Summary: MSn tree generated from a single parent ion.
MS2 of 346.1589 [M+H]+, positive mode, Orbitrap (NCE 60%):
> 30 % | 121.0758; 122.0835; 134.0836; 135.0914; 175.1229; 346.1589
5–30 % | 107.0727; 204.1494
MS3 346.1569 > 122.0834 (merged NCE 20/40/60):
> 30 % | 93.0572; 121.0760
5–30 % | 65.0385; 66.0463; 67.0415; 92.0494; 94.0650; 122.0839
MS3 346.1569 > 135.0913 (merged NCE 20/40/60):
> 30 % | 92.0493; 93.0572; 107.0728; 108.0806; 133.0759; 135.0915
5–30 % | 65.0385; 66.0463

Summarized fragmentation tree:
C18H24N3O2S+ -(C11H14NO2S)-> C7H10N2+
C18H24N3O2S+ -(C10H13NO2S)-> C8H11N2+
Formula	C18H23N3O2S
Smiles	c1(C)cc(N2CCC(CNS(=O)(=O)c3ccccc3)CC2)ccn1
